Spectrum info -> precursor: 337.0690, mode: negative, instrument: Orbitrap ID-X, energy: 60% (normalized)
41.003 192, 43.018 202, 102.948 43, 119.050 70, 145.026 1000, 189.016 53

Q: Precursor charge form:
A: [M-H]-
Q: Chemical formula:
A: C17H13F3O4
Q: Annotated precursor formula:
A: C17H12F3O4-
Q: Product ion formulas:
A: 119.050 C8H7O-; 43.018 C2H3O-; 41.003 C2HO-
Q: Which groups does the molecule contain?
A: carboxylic acid; ester; benzene ring; trifluoromethyl
Q: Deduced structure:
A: FC(F)(F)c1ccccc1C(C)OC(=O)c1ccccc1C(=O)O
